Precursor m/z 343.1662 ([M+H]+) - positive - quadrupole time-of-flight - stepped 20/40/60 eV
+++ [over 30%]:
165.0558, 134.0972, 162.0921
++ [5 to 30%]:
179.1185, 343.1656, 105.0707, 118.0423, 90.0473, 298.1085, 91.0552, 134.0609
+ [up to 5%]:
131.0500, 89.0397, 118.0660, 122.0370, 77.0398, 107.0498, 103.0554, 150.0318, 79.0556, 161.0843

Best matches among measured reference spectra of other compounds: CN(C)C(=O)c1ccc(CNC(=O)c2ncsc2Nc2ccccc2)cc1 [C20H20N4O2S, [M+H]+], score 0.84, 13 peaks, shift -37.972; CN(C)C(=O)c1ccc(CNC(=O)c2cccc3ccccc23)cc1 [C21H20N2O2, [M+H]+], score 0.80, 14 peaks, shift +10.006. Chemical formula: C19H22N2O4. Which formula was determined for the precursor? C19H23N2O4+. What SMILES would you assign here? COc1cc(C)cc(C(=O)NCc2ccc(C(=O)N(C)C)cc2)c1O.
